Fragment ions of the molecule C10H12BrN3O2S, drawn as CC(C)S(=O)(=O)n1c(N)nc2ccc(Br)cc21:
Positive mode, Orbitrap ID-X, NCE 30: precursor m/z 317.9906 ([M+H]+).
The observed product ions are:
+++ [30-100%] at m/z 211.9818 [C7H7BrN3+].
++ [5-30%] at m/z 133.0634 [C7H7N3+],175.1106.
+ [0-5%] at m/z 210.9742.
